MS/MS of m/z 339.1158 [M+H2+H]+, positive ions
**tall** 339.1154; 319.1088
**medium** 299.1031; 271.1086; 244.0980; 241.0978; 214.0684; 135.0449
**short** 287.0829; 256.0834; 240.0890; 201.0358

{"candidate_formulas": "C16H20ClF3S (+0.7 ppm), C12H21F4O2PS (-2.2 ppm), C8H21FN4O5S2 (-2.6 ppm), C16H17FN2O3S (-4.5 ppm), C10H23Cl2FN4OS (-7.4 ppm); 95 CHNOPSFCl formulas within 10 ppm", "formula": "C16H17FN2O3S", "precursor_ion": "C16H20FN2O3S+", "neutral_losses": "FH (hydrogen fluoride) to 319.1088", "smiles": "N(C(C)=O)c1cc(C)c(S(=O)(=O)Nc2ccccc2F)c(C)c1", "name": "N-{4-[(2-fluorophenyl)sulfamoyl]-3,5-dimethylphenyl}acetamide", "instrument": "Bruker timsTOF Pro 2", "collision_energy": "20 eV"}
